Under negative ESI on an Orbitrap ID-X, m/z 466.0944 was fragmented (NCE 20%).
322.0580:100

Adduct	[M+Cl]-
Formula	C21H22ClN3O5
Groups	amide; lactam; carbamate; benzene ring; aryl chloride
Smiles	O=C(CNC(=O)OCc1ccccc1)NCCN1Cc2cc(Cl)ccc2OCC1=O
